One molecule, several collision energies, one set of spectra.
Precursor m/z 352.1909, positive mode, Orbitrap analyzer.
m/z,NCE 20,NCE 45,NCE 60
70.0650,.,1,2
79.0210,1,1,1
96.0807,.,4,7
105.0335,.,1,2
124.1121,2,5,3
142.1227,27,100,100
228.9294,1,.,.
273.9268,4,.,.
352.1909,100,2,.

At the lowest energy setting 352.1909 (C22H26NO3+) is the base peak; at the highest, 142.1227 (C8H16NO+) is.
- Which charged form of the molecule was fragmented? [M]+
- Can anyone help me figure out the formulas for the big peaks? 142.1227 C8H16NO+
- Predicted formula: C22H26NO3+
- How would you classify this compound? Diphenylmethanes
- Substance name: clidinium
- SMILES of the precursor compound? C[N+]12CCC(CC1)C(OC(=O)C(O)(c1ccccc1)c1ccccc1)C2
